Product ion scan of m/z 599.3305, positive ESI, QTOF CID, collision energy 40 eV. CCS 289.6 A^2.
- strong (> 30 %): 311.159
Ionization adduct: [2M+Na]+. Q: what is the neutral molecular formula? C14H20N6O.
